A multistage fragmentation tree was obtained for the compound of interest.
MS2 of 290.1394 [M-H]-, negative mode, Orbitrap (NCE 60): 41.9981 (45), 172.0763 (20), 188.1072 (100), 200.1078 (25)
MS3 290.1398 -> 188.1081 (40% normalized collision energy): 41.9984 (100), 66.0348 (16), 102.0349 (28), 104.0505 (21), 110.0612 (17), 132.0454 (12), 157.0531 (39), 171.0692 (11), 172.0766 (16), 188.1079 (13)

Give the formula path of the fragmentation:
C16H20NO4- -(C4H6O3)-> C12H14NO-
formula	C16H21NO4
smiles	OC(=O)CCN(Cc1ccccc1)C(=O)C1CCOCC1
